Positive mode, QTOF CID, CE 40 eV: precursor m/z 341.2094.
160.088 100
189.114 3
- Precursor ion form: [M+H]+
- Which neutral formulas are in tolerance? C15H33FN2OS2 (+0.9 ppm), C18H24N6O (+2.8 ppm), C14H32N2O5S (-3.1 ppm), C17H31F3OS (-7.8 ppm); 33 CHNOPSFCl formulas within 10 ppm
- Suggest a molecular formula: C18H24N6O
- Which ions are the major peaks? 189.114 C10H13N4+; 160.088 C9H10N3+
- Proposed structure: Cc1nn(C)c2ncc(CNCC3CCCOC3c3ccn[nH]3)cc12
